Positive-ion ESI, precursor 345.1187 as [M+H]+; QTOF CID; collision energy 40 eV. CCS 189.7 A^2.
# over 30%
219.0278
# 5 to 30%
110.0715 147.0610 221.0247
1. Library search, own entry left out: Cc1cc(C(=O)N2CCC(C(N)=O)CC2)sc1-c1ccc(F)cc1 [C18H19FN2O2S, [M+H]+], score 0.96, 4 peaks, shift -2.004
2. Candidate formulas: C12H21FO10 (-1.3 ppm), C11H25ClN4O2S2 (+2.0 ppm), C17H17FN4OS (+2.1 ppm), C10H22Cl2N6O3 (-4.7 ppm), C14H23F3O2S2 (+6.6 ppm); 80 CHNOPSFCl formulas within 10 ppm
3. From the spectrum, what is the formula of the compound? C17H17FN4OS
4. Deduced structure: Cc1sc(C(=O)NCc2nnc(C)n2C)cc1-c1ccc(F)cc1
